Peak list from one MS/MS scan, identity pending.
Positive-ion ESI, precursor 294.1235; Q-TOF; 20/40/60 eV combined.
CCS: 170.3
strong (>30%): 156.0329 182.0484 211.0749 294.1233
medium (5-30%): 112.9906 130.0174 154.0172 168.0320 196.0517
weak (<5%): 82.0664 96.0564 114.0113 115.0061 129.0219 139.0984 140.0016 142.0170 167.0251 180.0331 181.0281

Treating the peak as [M+H]+ leaves a neutral of 294.1235 - 1.0073 = 293.1162 Da.
Got 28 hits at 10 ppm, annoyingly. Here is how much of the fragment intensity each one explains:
C17H15N3O2 -0.7 ppm, 88%
C8H17FN7O2P -1.1 ppm, 94%
C9H19N5O4S +1.5 ppm, 98%
C12H16ClN7 +2.2 ppm, 97%
C10H12FN9O +4.6 ppm, 88%
Parsimony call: C12H16ClN7 (+2.2 ppm, RDBE 8) beats C9H19N5O4S, which covers the fragments equally but needs more heteroatom kinds.
Interpreting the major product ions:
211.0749 C9H12ClN4+, loss of C3H5N3
196.0517 C8H9ClN4+, loss of C4H8N3
182.0484 C8H9ClN3+, loss of C4H8N4
168.0320 C7H7ClN3+, loss of C5H10N4
156.0329 C6H7ClN3+, loss of C6H10N4
130.0174 C4H5ClN3+, loss of C8H12N4
112.9906 C4H2ClN2+, loss of C8H15N5
Bond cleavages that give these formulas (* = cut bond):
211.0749 *CN1CCN(c2ncc(Cl)cn2)CC1
196.0517 *N1CCN(c2ncc(Cl)cn2)CC1
182.0484 *CCN(CC*)c1ncc(Cl)cn1
130.0174 *N(*)c1ncc(Cl)cn1
Identified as C1CN(Cc2n[nH]c(C)n2)CCN1c1ncc(Cl)cn1 (molecular formula C12H16ClN7).
